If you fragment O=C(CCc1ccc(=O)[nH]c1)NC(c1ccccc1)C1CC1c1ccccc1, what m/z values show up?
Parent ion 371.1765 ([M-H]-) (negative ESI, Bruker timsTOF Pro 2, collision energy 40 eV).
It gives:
Mass  intensity (%)  ion
91.0560  72  C7H7-
117.0706  26  C9H9-
120.0449  56  C7H6NO-
122.0615  100  C7H8NO-
133.0655  35  C9H9O-
148.0408  6  C8H6NO2-
160.0781  6  C10H10NO-
165.0649  4  C8H9N2O2-
222.1320  2
264.1379  7  C18H18NO-
371.1749  5  C24H23N2O2-
